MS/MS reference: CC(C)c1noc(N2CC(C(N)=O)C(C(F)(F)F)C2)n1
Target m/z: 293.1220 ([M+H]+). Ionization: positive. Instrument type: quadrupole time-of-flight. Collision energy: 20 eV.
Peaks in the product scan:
293.122  100
209.054  63
192.027  14
183.074  3
166.048  96
111.056  18
69.009  8
